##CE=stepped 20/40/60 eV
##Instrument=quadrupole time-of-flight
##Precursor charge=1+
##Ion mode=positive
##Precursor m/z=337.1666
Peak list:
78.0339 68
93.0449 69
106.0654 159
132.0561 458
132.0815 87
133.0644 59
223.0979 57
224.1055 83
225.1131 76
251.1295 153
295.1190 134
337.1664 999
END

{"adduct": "[M+H]+", "formula": "C19H20N4O2", "smiles": "C=CCOC(C)C(=O)Nc1ccc(Cc2nnc3ccccn23)cc1"}
